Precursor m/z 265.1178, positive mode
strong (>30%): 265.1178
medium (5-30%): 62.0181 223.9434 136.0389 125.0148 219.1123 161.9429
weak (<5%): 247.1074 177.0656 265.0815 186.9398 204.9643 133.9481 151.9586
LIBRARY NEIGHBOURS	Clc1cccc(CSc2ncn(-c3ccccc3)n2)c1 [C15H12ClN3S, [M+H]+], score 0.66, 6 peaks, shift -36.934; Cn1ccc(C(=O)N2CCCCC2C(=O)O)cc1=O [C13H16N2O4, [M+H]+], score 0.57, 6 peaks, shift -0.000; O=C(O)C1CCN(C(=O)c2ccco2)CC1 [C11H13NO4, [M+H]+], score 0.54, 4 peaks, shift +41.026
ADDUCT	[M+H]+
FORMULA	C13H16N2O4
FRAGMENTS	247.1074 C13H15N2O3+, 219.1123 C12H15N2O2+, 177.0656 C9H9N2O2+, 136.0389 C7H6NO2+
NEUTRAL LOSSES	H2O (water) to 247.1074, CH2O2 (formic acid (or H2O + CO)) to 219.1123
RDBE	7
SMILES	C1CN(C(=O)c2ccn(C)c(=O)c2)CCC1C(=O)O
INSTRUMENT	Orbitrap ID-X
COLLISION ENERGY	NCE 20
